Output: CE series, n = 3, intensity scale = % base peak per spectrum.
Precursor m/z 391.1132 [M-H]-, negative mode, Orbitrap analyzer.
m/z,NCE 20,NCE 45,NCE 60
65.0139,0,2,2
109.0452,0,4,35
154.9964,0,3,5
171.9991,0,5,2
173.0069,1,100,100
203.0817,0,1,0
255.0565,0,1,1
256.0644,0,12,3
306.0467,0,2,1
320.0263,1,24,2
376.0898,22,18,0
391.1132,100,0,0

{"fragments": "376.0898 C18H17FN2O4S-; 256.0644 C11H14NO4S-; 109.0452 C7H6F-", "formula": "C19H21FN2O4S", "smiles": "Cc1cc(F)ccc1S(=O)(=O)Nc1ccc2c(c1)N(C)C(=O)C(C)(C)CO2"}
